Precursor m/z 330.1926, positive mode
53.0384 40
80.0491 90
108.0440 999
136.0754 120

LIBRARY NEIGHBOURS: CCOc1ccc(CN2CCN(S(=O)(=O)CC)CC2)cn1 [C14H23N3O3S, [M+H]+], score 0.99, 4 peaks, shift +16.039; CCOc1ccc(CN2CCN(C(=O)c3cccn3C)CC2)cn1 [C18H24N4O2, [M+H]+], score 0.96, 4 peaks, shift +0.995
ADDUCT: [M+H]+
FORMULA: C17H23N5O2
FRAGMENTS: 136.0754 C8H10NO+, 108.0440 C6H6NO+, 80.0491 C5H6N+, 53.0384 C4H5+
SMILES: CCOc1ccc(CN2CCC(NC(=O)c3ccnn3C)C2)cn1
INSTRUMENT: Orbitrap ID-X
COLLISION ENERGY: 60% (normalized)
